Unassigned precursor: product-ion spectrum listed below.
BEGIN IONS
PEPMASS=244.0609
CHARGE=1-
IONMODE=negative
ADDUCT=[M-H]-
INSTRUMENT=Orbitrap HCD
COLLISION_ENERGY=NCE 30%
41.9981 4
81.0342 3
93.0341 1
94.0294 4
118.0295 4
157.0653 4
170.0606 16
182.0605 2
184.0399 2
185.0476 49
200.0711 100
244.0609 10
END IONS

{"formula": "C13H11NO4", "groups": "carboxylic acid; methoxy; benzene ring; pyridine", "smiles": "COc1ccccc1-c1ccc(C(=O)O)c(=O)[nH]1"}
